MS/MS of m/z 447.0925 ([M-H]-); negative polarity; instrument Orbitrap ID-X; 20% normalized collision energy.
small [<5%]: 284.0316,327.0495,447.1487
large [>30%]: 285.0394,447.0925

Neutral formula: C21H20O11. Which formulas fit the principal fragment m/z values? 285.0394 C15H9O6-; 284.0316 C15H8O6-. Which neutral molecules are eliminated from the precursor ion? C6H10O5 (an anhydrohexose) to 285.0394. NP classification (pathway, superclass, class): Shikimates and Phenylpropanoids / Flavonoids. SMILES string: c1(=O)c(O)c(-c2ccc(O)cc2)oc2cc(OC3OC(CO)C(O)C(O)C3O)cc(O)c12. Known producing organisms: Sedum sarmentosum, Maclura pomifera, Maclura cochinchinensis, Wisteria floribunda and 28 more.
